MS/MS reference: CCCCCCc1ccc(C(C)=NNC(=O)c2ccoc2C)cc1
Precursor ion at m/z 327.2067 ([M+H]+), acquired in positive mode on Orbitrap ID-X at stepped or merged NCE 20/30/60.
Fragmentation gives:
strong (>30%): 91.054 [C7H7+] 202.159 [C14H20N+] 327.207 [C20H27N2O2+]
medium (5-30%): 105.069 [C8H9+] 109.028 [C6H5O2+]
weak (<5%): 55.054 [C4H7+] 131.073 [C9H9N+] 245.165 [C15H21N2O+]
